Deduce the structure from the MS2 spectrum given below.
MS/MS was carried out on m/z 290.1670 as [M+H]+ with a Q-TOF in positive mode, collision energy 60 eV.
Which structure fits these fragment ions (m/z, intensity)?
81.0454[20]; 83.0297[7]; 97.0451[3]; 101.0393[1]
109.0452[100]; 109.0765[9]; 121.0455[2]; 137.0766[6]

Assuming [M+H]+, subtracting the adduct gives 290.1670 - 1.0073 = 289.1597 Da for the neutral.
13 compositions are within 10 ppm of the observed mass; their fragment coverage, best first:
C13H21F2N3O2 -1.6 ppm, 100%
C16H20FN3O +2.4 ppm, 100%
C14H25FNO2P -3.4 ppm, 99%
C9H17F2N9 +7.7 ppm, 99%
C13H24FN3OS -9.3 ppm, 99%
On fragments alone C16H20FN3O and C13H21F2N3O2 are a draw. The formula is C16H20FN3O (+2.4 ppm, RDBE 8).
Main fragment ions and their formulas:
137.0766 C9H10F+, loss of C7H11N3O
109.0765 C6H9N2+, loss of C10H12FNO
109.0452 C7H6F+, loss of C9H15N3O; fluorobenzyl
Fragment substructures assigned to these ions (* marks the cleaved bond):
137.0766 *C(C)(C)c1ccc(F)cc1
109.0765 *Cc1nccn1CC
Verdict: CCn1ccnc1CNC(=O)C(C)(C)c1ccc(F)cc1 (formula C16H20FN3O).
